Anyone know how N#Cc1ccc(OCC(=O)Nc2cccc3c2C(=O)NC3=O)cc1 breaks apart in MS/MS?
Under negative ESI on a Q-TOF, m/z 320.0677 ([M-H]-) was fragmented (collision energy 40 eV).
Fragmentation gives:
low (below 5%) | 90.0357 [C6H4N-]
mid (5-30%) | 201.0314 [C10H5N2O3-]
high (above 30% of base peak) | 118.0300 [C7H4NO-], 161.0359 [C8H5N2O2-], 171.0197 [C9H3N2O2-], 173.0356 [C9H5N2O2-]
Collision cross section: 176.1
